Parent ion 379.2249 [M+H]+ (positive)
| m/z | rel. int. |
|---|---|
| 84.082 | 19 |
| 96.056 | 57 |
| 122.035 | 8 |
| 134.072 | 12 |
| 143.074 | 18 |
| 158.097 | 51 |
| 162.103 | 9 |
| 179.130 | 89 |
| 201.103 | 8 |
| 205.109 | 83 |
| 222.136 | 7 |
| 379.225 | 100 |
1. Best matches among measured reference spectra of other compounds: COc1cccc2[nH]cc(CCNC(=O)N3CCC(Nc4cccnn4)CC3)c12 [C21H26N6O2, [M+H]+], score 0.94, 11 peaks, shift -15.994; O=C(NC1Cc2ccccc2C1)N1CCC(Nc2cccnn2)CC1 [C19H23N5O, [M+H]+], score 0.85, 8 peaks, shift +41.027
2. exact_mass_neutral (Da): 378.2168
3. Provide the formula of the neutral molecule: C21H26N6O
4. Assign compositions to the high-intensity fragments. 205.109 C10H13N4O+; 179.130 C9H15N4+; 158.097 C11H12N+; 96.056 C4H6N3+; 84.082 C5H10N+
5. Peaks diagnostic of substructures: 84.082 = tetrahydropyridinium (piperidine type)
6. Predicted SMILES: Cc1cccc2[nH]cc(CCNC(=O)N3CCC(Nc4cccnn4)CC3)c12
7. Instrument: Bruker timsTOF Pro 2
8. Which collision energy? stepped 20/40/60 eV
9. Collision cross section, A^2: 180.2
